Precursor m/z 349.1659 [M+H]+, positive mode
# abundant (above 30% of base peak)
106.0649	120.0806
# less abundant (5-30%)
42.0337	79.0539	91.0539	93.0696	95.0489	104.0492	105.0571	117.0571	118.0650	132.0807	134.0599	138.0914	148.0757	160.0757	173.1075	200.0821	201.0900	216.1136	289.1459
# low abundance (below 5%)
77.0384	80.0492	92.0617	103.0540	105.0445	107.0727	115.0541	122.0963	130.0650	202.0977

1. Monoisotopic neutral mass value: 348.1586
2. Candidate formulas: C20H20N4O2 (0.0 ppm), C12H21F5N4O2 (+0.4 ppm), C16H25FO7 (+0.6 ppm), C10H26FN4O6P (+3.5 ppm), C18H25N2O3P (-4.8 ppm); 31 CHNOPSFCl formulas within 5 ppm
3. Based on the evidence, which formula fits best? C20H20N4O2
4. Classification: Phenylpyrrolidines
5. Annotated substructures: lactam; aniline nitrogen; benzene ring
6. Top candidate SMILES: CN(C)c1cccc(-c2nc(C3CC(=O)N(c4ccccc4)C3)no2)c1
7. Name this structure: 4-{5-[3-(dimethylamino)phenyl]-1,2,4-oxadiazol-3-yl}-1-phenylpyrrolidin-2-one
8. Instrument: Orbitrap ID-X
9. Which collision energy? NCE 60%
